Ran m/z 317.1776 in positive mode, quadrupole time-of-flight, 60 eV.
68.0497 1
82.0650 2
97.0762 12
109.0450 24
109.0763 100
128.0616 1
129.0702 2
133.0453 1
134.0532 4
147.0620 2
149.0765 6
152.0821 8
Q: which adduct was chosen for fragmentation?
[M+H]+
Possible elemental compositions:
C17H21FN4O (+1.2 ppm), C9H25FN6O3S (+3.3 ppm), C11H23F3N4O3 (-6.0 ppm); 26 CHNOPSFCl formulas within 10 ppm
Give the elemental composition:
C17H21FN4O
State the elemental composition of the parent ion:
C17H22FN4O+
Assigned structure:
Cc1c(CNC(=O)N2CCCC2c2ccc(F)cc2)cnn1C
